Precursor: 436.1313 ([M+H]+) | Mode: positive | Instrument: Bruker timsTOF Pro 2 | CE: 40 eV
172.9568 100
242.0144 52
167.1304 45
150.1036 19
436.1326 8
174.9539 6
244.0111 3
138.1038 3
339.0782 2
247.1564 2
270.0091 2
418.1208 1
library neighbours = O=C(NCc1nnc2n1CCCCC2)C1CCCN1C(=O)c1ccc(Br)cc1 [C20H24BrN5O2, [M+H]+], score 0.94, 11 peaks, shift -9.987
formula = C20H23Cl2N5O2
precursor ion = C20H24Cl2N5O2+
fragments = 242.0144 C11H10Cl2NO+; 172.9568 C7H3Cl2O+; 167.1304 C8H15N4+
smiles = O=C(NCc1nnc2n1CCCCC2)C1CCCN1C(=O)c1cc(Cl)ccc1Cl
